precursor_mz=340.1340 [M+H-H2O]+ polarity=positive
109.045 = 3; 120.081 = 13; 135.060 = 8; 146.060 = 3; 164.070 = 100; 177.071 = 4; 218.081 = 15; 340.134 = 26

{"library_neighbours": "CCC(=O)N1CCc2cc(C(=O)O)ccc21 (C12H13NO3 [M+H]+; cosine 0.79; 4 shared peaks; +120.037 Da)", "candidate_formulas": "C13H28NO6PS (-0.6 ppm), C20H20FNO4 (-1.0 ppm), C14H21FN5O3P (+1.9 ppm); 36 CHNOPSFCl formulas within 5 ppm", "formula": "C20H20FNO4", "fragments": "218.081 C12H12NO3+, 177.071 C11H10FO+, 164.070 C9H10NO2+, 135.060 C9H8F+, 120.081 C8H10N+", "diagnostic_ions": "109.045 = fluorobenzyl", "rdbe": "11", "smiles": "O=C(CCCC(O)c1ccc(F)cc1)N1C(=O)OCC1c1ccccc1", "instrument": "Orbitrap ID-X", "collision_energy": "15% (normalized)"}
